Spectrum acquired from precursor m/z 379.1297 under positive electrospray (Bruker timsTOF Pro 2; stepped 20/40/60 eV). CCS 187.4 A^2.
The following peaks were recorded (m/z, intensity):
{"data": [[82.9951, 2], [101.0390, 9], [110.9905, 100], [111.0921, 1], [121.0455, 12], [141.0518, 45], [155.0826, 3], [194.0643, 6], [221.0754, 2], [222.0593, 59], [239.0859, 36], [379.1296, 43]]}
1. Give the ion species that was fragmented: [M+H]+
2. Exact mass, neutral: 378.1214
3. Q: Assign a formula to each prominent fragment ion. 222.0593 C11H12NO2S+, 155.0826 C7H11N2O2+, 141.0518 C8H7F2+, 110.9905 C5H3OS+, 101.0390 C8H5+
4. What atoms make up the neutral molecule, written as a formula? C19H20F2N2O2S
5. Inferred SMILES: Fc1cc(F)ccc1C(C)NC(=O)C1CCCN(C(=O)c2cccs2)C1
